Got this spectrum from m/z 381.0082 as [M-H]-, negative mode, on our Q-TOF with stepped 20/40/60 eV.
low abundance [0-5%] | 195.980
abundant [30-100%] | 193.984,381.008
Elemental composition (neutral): C17H10ClF3N2OS. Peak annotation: 193.984 C9H5ClNS-. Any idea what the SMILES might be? O=C(Nc1ccccc1C(F)(F)F)c1cnc(-c2ccccc2Cl)s1. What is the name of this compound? 2-(2-chlorophenyl)-N-[2-(trifluoromethyl)phenyl]-1,3-thiazole-5-carboxamide.
